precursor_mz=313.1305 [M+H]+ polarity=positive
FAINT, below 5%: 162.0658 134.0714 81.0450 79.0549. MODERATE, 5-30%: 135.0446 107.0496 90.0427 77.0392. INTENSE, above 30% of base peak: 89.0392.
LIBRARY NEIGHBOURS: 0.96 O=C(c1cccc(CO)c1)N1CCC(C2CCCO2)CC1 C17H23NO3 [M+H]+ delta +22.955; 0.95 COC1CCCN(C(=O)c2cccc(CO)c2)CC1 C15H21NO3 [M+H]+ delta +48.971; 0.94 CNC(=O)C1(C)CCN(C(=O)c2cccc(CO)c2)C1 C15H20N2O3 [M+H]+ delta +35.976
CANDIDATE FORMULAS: C15H24Cl2F2 (+2.9 ppm), C16H16N4O3 (+3.1 ppm), C16H24O2S2 (+4.7 ppm); 41 CHNOPSFCl formulas within 10 ppm
FORMULA: C16H16N4O3
FRAGMENTS: 135.0446 C8H7O2+; 134.0714 C7H8N3+; 107.0496 C7H7O+; 89.0392 C7H5+; 77.0392 C6H5+
DIAGNOSTIC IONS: 77.0392 = phenyl
SMILES: O=C(NCCc1nnc(-c2ccco2)[nH]1)c1cccc(CO)c1
INSTRUMENT: Bruker timsTOF Pro 2
COLLISION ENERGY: 60 eV
CCS: 177.7
